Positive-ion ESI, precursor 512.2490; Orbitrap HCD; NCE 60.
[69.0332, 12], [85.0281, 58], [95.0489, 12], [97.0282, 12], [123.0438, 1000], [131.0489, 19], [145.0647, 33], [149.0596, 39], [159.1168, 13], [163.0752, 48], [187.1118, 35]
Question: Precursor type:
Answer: [M+NH4]+
Question: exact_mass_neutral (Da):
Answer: 494.2152
Question: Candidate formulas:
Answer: C25H34O10 (0.0 ppm), C20H34F4O9 (+2.6 ppm), C17H38ClF2N6O2PS (-3.9 ppm), C26H36Cl2F4 (+4.4 ppm); 142 CHNOPSFCl formulas within 5 ppm
Question: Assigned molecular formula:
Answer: C25H34O10
Question: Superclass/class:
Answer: Diarylheptanoids / Linear diarylheptanoids
Question: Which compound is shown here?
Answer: Rubranoside A
Question: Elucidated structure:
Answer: OCC1OC(OC(CCCCc2ccc(O)c(O)c2)CCc2ccc(O)c(O)c2)C(O)C(O)C1O
Question: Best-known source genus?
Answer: Alnus
